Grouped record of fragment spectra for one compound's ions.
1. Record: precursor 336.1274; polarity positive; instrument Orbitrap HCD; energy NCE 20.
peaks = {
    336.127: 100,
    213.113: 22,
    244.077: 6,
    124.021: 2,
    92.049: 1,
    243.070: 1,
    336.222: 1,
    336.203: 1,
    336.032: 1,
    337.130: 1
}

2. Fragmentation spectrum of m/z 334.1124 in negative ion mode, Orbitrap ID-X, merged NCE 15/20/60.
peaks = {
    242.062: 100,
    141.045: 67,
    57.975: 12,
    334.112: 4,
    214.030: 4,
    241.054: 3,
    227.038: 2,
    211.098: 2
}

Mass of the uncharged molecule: 335.1201 from 336.1274 as [M+H]+, 335.1197 from 334.1124 as [M-H]-.
Q: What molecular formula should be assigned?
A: C18H17N5S
Q: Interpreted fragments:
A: from the [M+H]+ precursor, 244.077 C12H12N4S+, 213.113 C12H13N4+
Q: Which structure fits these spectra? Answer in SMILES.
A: c1[nH]c2ccccc2c1-c1nnc(SCc2cccnc2)n1CC
